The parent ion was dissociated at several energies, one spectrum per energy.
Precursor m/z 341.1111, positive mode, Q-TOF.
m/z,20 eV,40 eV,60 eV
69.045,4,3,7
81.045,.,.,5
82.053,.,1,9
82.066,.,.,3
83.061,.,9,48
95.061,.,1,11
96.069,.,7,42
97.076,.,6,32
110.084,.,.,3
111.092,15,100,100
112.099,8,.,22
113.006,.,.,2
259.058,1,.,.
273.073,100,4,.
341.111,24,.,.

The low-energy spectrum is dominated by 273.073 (C11H17N2O2S2+), the high-energy spectrum by 111.092 (C6H11N2+).
Adduct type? [M+H]+
For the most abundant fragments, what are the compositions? 273.073 C11H17N2O2S2+, 111.092 C6H11N2+, 97.076 C5H9N2+, 96.069 C5H8N2+, 95.061 C5H7N2+, 83.061 C4H7N2+
What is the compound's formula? C14H20N4O2S2
Predicted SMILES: CCN1CCN(S(=O)(=O)c2ccc(C)s2)CC1c1ncc[nH]1
